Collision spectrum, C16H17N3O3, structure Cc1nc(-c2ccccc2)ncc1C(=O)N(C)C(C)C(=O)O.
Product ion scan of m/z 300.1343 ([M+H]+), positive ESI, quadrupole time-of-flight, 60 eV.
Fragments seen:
66.035 43
77.039 237
89.038 42
94.029 669
95.059 35
104.050 753
108.081 40
115.055 999
116.050 71
117.057 55
140.050 61
141.057 41
142.066 700
143.075 39
152.051 47
168.069 123
169.077 362
171.091 70
197.071 80
215.082 38
CCS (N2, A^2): 171.4
